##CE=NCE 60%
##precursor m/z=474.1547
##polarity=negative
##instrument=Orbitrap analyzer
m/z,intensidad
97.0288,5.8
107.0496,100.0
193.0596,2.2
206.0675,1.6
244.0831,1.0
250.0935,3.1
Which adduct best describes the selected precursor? [M+Cl]-
What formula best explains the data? C22H25N5O5
Inferred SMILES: Cc1ccccc1OCC(O)Cn1c(NCc2ccco2)nc2c1c(=O)n(C)c(=O)n2C
